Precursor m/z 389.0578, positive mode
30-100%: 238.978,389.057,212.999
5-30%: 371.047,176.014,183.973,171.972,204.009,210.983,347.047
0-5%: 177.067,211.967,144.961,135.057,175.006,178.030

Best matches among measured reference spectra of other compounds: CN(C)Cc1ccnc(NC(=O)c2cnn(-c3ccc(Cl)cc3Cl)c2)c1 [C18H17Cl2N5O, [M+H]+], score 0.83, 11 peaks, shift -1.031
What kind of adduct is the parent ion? [M+H]+
Predicted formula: C18H14Cl2N4O2
Structural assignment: CC(=O)Nc1cccc(NC(=O)c2cnn(-c3ccc(Cl)cc3Cl)c2)c1
Instrument: Bruker timsTOF Pro 2
Collision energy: 20/40/60 eV combined
Collision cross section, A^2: 205.0
